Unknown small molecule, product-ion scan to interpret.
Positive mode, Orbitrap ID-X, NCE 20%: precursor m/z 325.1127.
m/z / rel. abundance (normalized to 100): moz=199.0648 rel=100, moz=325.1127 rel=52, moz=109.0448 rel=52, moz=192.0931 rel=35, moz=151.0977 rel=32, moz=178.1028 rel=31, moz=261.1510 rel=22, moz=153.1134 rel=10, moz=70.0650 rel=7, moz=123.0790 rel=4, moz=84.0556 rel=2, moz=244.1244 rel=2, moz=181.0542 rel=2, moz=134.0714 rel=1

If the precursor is [M+H]+, then M = 325.1127 - 1.0073 = 324.1054 Da.
There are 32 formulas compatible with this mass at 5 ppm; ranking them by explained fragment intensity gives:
C14H17FN4O2S -0.6 ppm, 100%
C11H18F2N4O3S -4.1 ppm, 88%
C11H15F3N4O4 +2.7 ppm, 81%
Of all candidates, C14H17FN4O2S explains the product ions best (-0.6 ppm, RDBE 8).
Going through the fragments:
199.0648 C7H11N4OS+, loss of C7H7FO
153.1134 C7H13N4+, loss of C7H5FO2S
151.0977 C7H11N4+, loss of C7H7FO2S
109.0448 C7H6F+, loss of C7H12N4O2S; fluorobenzyl
70.0650 C4H8N+, loss of C10H10FN3O2S; pyrrolinium (proline/pyrrolidine immonium)
Substructures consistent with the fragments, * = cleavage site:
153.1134 *N1CCCC1c1n[nH]c(C)n1
151.0977 *N1CCCC1c1n[nH]c(C)n1
109.0448 *Cc1cccc(F)c1
70.0650 *C1CCCN1*
It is 3-{1-[(3-FLUOROPHENYL)METHANESULFONYL]PYRROLIDIN-2-YL}-5-METHYL-4H-1,2,4-TRIAZOLE, C14H17FN4O2S; SMILES string c1(C2CCCN2S(=O)(=O)Cc2cccc(F)c2)n[nH]c(C)n1.
